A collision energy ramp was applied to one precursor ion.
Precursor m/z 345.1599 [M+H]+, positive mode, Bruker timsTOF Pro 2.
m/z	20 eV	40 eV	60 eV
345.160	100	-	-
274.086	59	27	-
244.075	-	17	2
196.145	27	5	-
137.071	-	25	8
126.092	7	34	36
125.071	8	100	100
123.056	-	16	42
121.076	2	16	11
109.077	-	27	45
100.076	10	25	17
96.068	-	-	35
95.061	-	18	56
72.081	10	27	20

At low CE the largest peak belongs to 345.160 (C14H25N4O4S+); by high CE, 125.071 (C6H9N2O+) is largest.
Q: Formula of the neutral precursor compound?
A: C14H24N4O4S
Q: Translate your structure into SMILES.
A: CCN1CCOC(CNS(=O)(=O)C2COC2)C1c1ccnn1C
Q: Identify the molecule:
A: N-{[(2S,3S)-4-ethyl-3-(1-methyl-1H-pyrazol-5-yl)morpholin-2-yl]methyl}oxetane-3-sulfonamide
